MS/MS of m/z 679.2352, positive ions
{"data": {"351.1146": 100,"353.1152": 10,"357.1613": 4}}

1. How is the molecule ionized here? [2M+Na]+
2. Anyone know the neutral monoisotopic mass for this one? 328.1245
3. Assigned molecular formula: C18H20N2O2S
4. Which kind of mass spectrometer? Bruker timsTOF Pro 2
5. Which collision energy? 20 eV
6. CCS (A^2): 250.6
